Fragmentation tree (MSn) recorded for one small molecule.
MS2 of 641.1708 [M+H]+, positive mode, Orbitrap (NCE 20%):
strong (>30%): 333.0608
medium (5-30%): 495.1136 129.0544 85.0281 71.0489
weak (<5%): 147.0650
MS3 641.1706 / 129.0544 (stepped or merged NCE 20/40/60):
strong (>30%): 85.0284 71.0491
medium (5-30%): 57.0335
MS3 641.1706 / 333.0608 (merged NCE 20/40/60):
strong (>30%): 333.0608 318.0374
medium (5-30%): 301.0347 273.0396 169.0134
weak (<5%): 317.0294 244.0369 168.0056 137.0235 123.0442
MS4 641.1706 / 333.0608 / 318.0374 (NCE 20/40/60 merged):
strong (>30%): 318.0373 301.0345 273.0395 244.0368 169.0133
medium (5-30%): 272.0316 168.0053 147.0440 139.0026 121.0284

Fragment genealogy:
C28H33O17+, minus C22H24O14 gives C6H9O3+
C28H33O17+, minus C12H20O9 gives C16H13O8+, minus CH3 gives C15H10O8+
Q: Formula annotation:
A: C28H32O17
Q: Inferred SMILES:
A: COc1cc(O)c2c(=O)c(OC3OC(C)C(O)C(O)C3O)c(-c3ccc(O)c(O)c3)oc2c1OC1OC(CO)C(O)C(O)C1O
